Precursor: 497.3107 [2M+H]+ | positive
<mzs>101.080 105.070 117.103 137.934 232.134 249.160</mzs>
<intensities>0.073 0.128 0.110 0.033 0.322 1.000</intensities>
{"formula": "C14H20N2O2", "smiles": "Cc1cccc(CC(=O)N2CCOC(CN)C2)c1", "instrument": "Bruker timsTOF Pro 2", "collision_energy": "40 eV", "ccs": "221.6"}
